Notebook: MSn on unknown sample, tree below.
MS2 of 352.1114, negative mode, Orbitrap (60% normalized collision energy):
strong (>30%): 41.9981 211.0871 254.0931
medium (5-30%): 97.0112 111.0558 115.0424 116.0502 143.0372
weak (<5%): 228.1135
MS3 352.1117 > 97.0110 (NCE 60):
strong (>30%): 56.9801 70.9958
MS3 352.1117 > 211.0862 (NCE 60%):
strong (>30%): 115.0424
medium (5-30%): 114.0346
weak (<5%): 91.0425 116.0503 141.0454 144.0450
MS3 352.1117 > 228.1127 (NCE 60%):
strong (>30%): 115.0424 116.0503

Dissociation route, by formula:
C19H18N3O2S- -(C14H13N3O2)-> C5H5S-
C19H18N3O2S- -(C6H7NOS)-> C13H11N2O-
C19H18N3O2S- -(C6H4OS)-> C13H14N3O-
Name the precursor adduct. [M-H]-. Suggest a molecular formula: C19H19N3O2S. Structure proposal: c12cc(C(=O)N3CCC(NC(=O)Cc4ccsc4)C3)ccc1cc[nH]2.
